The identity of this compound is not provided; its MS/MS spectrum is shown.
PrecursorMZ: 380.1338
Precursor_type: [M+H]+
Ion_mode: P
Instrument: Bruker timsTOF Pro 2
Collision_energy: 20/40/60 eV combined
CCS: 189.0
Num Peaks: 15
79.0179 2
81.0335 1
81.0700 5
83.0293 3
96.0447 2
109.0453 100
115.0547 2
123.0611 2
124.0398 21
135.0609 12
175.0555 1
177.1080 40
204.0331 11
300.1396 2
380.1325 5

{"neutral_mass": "379.1254", "precursor_ion": "C19H23FNO4S+", "fragments": "177.1080 C12H14F+, 124.0398 C6H6NO2+, 109.0453 C7H6F+", "diagnostic_ions": "109.0453 = fluorobenzyl", "formula": "C19H22FNO4S", "rdbe": "9", "groups": "amide, sulfone, benzene ring, furan, aryl fluoride", "smiles": "CS(=O)(=O)Cc1ccc(C(=O)NC(c2ccccc2F)C2CCCC2)o1"}
